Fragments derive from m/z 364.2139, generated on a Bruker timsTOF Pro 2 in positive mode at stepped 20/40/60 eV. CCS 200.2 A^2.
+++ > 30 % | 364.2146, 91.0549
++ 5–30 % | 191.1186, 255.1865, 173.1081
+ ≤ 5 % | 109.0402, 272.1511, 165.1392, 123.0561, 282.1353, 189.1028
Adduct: [M+H]+
Neutral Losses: C7H8 (toluene) to 272.1511
Formula: C21H25N5O
Smiles: Cn1cc(C(=O)Nc2cnn(Cc3ccccc3)c2)c(C2CCCCC2)n1
Name: N-(1-benzyl-1H-pyrazol-4-yl)-3-cyclohexyl-1-methyl-1H-pyrazole-4-carboxamide
